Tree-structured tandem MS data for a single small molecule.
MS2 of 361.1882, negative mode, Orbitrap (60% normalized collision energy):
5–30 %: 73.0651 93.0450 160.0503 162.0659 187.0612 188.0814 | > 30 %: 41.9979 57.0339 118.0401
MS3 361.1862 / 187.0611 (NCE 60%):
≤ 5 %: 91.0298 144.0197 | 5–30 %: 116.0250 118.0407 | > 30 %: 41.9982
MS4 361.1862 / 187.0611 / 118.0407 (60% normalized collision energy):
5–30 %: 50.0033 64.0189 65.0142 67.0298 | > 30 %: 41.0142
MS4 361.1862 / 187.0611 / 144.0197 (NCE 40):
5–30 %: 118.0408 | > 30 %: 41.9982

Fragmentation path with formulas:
C18H25N4O4-, minus C9H18O3 gives C9H7N4O-, minus C3H3NO gives C6H4N3-
C18H25N4O4-, minus C9H18O3 gives C9H7N4O-, minus C2H5N gives C7H2N3O-
adduct	[M-H]-
formula	C18H26N4O4
smiles	CC(C)C(=O)Nc1ncccc1C(=O)NC1CN(C(=O)OC(C)(C)C)C1
